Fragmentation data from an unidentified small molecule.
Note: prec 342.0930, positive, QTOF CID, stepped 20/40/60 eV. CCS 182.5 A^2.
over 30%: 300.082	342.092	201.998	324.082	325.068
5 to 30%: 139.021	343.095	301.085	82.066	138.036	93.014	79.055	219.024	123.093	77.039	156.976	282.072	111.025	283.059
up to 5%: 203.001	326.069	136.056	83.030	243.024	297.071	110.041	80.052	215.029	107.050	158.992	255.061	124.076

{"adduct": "[M+H]+", "formula": "C14H16FN3O4S", "smiles": "NS(=O)(=O)c1ccc(C(=O)N2C3CCC2CC(=O)NC3)cc1F"}
